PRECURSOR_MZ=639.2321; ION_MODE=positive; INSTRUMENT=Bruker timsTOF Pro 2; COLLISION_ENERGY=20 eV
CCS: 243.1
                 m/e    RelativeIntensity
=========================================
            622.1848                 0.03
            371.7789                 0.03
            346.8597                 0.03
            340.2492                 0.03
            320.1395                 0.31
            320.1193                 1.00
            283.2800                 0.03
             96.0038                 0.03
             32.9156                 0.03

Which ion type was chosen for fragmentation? [2M+H]+
How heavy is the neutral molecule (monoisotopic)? 319.1132
Predicted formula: C16H15F2N3O2
